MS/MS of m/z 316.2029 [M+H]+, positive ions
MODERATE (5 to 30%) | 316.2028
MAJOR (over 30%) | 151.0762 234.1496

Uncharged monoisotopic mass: 315.1947
Assigned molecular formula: C18H25N3O2
Functional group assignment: methoxy; tertiary amine; benzene ring; pyrrolidine; imidazole
Identity: 1-({1-[(3,4-dimethoxyphenyl)methyl]pyrrolidin-2-yl}methyl)-2-methyl-1H-imidazole
What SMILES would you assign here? COc1ccc(CN2CCCC2Cn2ccnc2C)cc1OC
Instrument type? Bruker timsTOF Pro 2
CE: 20 eV
CCS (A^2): 168.2
